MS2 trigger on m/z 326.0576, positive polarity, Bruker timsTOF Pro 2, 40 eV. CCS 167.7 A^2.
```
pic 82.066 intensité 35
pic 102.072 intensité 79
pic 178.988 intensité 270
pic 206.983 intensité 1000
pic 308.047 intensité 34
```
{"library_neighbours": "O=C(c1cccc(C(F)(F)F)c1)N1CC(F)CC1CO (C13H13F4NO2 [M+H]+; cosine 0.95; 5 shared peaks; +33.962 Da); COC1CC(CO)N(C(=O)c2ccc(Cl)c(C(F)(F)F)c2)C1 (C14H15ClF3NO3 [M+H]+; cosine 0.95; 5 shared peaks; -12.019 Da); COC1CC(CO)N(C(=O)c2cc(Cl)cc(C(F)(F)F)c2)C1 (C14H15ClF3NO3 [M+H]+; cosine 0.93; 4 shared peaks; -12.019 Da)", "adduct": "[M+H]+", "neutral_mass": "325.0493", "formula": "C13H12ClF4NO2", "fragments": "308.047 C13H11ClF4NO+; 102.072 C5H9FN+; 82.066 C5H8N+", "smiles": "O=C(c1ccc(Cl)c(C(F)(F)F)c1)N1CC(F)CC1CO"}
